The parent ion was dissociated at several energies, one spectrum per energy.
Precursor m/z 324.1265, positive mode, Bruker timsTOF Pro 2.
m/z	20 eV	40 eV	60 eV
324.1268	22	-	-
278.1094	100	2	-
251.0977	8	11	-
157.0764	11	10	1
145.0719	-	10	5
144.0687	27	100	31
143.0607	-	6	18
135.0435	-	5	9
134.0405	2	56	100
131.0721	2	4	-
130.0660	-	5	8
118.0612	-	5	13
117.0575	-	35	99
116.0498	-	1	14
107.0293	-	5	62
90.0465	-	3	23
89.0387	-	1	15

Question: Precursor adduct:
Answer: [M+H]+
Question: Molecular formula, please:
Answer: C17H14FN5O
Question: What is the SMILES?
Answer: c1cc(-n2cc(CO)nn2)ccc1NCc1cc(C#N)ccc1F
